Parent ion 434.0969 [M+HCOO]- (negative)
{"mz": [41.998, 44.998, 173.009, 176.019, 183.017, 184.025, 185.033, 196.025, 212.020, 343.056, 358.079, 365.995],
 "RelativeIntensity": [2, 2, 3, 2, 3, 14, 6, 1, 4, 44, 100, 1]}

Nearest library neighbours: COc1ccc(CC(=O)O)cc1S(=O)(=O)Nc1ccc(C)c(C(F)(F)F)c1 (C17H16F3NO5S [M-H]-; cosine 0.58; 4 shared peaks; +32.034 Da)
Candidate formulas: C19H14F3N3O3 (-0.1 ppm), C11H16ClF4N7O2 (-0.8 ppm), C13H15F3N7O2P (+2.6 ppm), C16H21ClF5NS (-4.2 ppm), C14H17F2N5O4S (+4.5 ppm); 74 CHNOPSFCl formulas within 5 ppm
Neutral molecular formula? C19H14F3N3O3
Assign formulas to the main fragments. 358.079 C18H11F3N3O2-, 212.020 C9H3F3N2O-, 185.033 C8H4F3N2-
Structure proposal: CN1C(=O)N(c2ccc(C#N)c(C(F)(F)F)c2)C(=O)C1(CO)c1ccccc1
MS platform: Orbitrap ID-X, MSn scans merged into one pseudo-MS2
Which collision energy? NCE 15/20/40/60 merged
